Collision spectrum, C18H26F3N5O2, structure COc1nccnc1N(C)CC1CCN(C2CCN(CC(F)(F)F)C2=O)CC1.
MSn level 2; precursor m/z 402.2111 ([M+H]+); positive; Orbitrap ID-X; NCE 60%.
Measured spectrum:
56.0495:5 [C3H6N+]
69.0699:8 [C5H9+]
82.0651:7 [C5H8N+]
96.0807:3 [C6H10N+]
97.0886:9 [C6H11N+]
124.1121:7 [C8H14N+]
126.0526:4 [C4H7F3N+]
167.0793:9 [C6H10F3N2+]
195.0742:19 [C7H10F3N2O+]
209.0900:3 [C8H12F3N2O+]
263.1369:100 [C12H18F3N2O+]
